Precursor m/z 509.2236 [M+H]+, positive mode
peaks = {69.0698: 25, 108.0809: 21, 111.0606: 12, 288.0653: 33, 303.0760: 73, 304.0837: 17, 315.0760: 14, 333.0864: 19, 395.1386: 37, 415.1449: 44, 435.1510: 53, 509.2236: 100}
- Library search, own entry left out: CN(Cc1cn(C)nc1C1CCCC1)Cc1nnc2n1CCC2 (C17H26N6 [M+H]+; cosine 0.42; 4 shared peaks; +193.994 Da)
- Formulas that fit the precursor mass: C24H31ClF2N6O2 (-0.4 ppm), C30H31F3N2S (+0.6 ppm), C17H37ClN4O11 (+3.1 ppm); 160 CHNOPSFCl formulas within 5 ppm
- Formula: C24H31ClF2N6O2
- Main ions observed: 435.1510 C20H22ClF2N6O+, 415.1449 C20H21ClFN6O+, 395.1386 C20H20ClN6O+, 315.0760 C14H12ClN6O+, 303.0760 C13H12ClN6O+, 111.0606 C7H8F+, 108.0809 C7H10N+, 69.0698 C5H9+
- Which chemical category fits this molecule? Organoheterocyclic compounds > Benzimidazoles
- Elucidated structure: CC(C)(O)CCn1c(=O)n(C)c2ccc(Nc3nc(N4CC(C)C(F)(F)C(C)C4)ncc3Cl)cc21
- MS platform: Orbitrap ID-X
- Energy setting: merged NCE 20/45/60
